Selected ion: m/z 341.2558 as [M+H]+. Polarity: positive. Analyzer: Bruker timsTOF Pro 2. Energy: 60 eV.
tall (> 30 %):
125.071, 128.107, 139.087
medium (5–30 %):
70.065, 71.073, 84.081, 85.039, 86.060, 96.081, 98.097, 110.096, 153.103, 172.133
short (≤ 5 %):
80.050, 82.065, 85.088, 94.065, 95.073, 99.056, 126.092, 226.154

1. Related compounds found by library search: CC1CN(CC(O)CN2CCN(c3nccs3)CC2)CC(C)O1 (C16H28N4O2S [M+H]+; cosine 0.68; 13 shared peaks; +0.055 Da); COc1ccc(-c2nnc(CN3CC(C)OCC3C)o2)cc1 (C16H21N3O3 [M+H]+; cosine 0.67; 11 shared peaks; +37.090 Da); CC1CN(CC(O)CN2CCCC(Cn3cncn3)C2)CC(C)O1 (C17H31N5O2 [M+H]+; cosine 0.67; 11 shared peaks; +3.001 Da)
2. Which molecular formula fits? C17H32N4O3
3. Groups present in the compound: alcohol, tertiary amine, urea, piperidine, morpholine
4. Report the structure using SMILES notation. N1(C2CCN(CC(O)CN3CC(C)OC(C)C3)CC2)CCNC1=O
5. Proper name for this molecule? 1-{1-[3-(2,6-dimethylmorpholin-4-yl)-2-hydroxypropyl]piperidin-4-yl}imidazolidin-2-one
